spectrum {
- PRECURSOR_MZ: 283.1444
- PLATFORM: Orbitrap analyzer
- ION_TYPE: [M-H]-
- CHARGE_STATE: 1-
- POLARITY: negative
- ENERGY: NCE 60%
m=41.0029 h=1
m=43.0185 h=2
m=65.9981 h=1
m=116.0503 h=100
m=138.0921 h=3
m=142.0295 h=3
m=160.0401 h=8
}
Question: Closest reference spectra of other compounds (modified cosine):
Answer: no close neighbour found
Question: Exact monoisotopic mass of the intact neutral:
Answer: 284.1525
Question: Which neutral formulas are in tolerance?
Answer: C7H18F2N8O2 (-1.4 ppm), C12H20F4N2O (+1.8 ppm), C17H20N2O2 (-2.8 ppm), C11H25ClN2O4 (+4.9 ppm); 11 CHNOPSFCl formulas within 5 ppm
Question: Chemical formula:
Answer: C17H20N2O2
Question: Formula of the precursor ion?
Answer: C17H19N2O2-
Question: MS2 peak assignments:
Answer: 160.0401 C9H6NO2-, 142.0295 C9H4NO-, 116.0503 C8H6N-
Question: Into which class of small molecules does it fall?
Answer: Indolecarboxylic acids and derivatives
Question: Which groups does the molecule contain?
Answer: ester, tertiary amine, benzene ring, indole, piperidine, pyrrolidine
Question: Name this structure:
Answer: tropisetron
Question: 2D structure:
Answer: CN1C2CCC1CC(OC(=O)c1c[nH]c3ccccc13)C2
